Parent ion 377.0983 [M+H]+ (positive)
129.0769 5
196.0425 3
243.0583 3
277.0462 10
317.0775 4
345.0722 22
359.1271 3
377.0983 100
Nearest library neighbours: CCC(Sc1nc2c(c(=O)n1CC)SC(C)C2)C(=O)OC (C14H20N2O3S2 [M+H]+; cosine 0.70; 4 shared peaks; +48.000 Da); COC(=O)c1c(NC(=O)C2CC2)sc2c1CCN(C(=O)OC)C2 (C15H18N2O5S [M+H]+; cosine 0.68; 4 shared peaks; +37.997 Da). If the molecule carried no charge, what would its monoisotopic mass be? 376.0915. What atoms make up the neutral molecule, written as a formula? C18H20N2O3S2. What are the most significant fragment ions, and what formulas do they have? 345.0722 C17H17N2O2S2+, 317.0775 C16H17N2OS2+, 277.0462 C13H13N2OS2+. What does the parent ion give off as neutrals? CH4O (methanol) to 345.0722. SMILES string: CCC(Sc1nc2c(c(=O)n1-c1ccc(C)cc1)SCC2)C(=O)OC. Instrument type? Orbitrap ID-X. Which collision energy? NCE 20%.
